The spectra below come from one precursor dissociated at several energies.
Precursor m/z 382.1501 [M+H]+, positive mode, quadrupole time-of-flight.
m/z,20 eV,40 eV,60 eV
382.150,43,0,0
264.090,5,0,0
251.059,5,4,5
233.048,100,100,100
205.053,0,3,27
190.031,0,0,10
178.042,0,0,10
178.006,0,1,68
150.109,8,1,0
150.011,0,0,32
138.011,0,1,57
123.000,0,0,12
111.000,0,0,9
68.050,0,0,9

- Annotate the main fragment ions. 233.048 C12H10ClN2O+; 205.053 C11H10ClN2+
- Assigned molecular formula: C19H22ClF2N3O
- SMILES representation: CCc1[nH]c(-c2ccc(Cl)cc2)nc1C(=O)N(C)C1CCC(F)(F)CC1
